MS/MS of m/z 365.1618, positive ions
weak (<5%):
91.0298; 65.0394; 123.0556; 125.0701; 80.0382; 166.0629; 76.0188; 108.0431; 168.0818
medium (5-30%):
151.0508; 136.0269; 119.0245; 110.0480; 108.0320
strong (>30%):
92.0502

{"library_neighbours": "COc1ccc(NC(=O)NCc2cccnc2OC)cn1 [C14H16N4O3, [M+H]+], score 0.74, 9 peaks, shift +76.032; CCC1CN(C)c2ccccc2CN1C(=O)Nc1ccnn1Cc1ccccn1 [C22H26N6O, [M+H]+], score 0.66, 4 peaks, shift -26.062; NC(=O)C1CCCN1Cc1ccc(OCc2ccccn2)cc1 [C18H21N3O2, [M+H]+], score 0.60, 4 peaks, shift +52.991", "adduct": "[M+H]+", "candidate_formulas": "C20H20N4O3 (+2.7 ppm), C10H18F2N10O3 (+3.8 ppm), C17H24ClF3N2O (+4.4 ppm), C11H27F2N4O3PS (+9.8 ppm); 80 CHNOPSFCl formulas within 10 ppm", "formula": "C20H20N4O3", "precursor_ion": "C20H21N4O3+", "name": "3-(6-methoxypyridin-3-yl)-1-({4-[(pyridin-3-yl)methoxy]phenyl}methyl)urea", "smiles": "COc1ccc(NC(=O)NCc2ccc(OCc3cccnc3)cc2)cn1", "instrument": "Bruker timsTOF Pro 2", "collision_energy": "60 eV", "ccs": "180.5"}
